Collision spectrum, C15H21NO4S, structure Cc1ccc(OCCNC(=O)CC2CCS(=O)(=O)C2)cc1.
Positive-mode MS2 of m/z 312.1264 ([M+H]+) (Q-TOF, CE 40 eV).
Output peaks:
160.043	100
204.069	39
110.061	36
133.032	31
218.118	19
124.076	16
139.100	11
138.092	9
161.027	9
97.011	4
112.075	4
135.082	3
Ion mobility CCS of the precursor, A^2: 176.2
